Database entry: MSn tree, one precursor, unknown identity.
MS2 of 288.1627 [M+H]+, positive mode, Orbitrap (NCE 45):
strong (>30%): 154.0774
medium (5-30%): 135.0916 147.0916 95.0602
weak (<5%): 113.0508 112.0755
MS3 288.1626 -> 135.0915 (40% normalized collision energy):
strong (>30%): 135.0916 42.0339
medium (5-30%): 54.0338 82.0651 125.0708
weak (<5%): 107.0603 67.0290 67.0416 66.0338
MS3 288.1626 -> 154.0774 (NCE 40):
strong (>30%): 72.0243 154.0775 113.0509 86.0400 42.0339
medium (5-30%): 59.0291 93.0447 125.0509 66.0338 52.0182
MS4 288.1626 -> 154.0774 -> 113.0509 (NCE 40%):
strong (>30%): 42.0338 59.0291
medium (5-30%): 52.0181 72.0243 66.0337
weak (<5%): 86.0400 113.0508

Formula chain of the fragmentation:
C15H19FN5+ -(C7H8FN3)-> C8H11N2+
C15H19FN5+ -(C8H10N2)-> C7H9FN3+ -(C2H3N)-> C5H6FN2+
Formula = C15H18FN5
Name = 4-[3-(4,6-dimethylpyrimidin-2-yl)azetidin-1-yl]-5-fluoro-2,6-dimethylpyrimidine
Smiles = Cc1cc(C)nc(C2CN(c3nc(C)nc(C)c3F)C2)n1
